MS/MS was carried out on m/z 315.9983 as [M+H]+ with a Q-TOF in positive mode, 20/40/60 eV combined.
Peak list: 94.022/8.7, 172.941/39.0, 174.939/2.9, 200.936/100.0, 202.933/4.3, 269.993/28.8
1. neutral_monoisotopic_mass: 314.9906
2. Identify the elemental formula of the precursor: C12H12BrFNO3+
3. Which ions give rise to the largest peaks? 269.993 C11H10BrFNO+; 200.936 C7H3BrFO+; 172.941 C6H3BrF+; 94.022 C6H3F+
4. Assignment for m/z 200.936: C7H3BrFO+
5. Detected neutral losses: CH2O2 (formic acid (or H2O + CO)) to 269.993
6. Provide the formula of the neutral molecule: C12H11BrFNO3
7. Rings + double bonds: 7
8. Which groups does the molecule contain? carboxylic acid; amide; benzene ring; aryl fluoride; aryl bromide
9. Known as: 1-(2-bromo-5-fluorobenzamido)cyclobutane-1-carboxylic acid
10. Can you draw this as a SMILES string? O=C(NC1(C(=O)O)CCC1)c1cc(F)ccc1Br
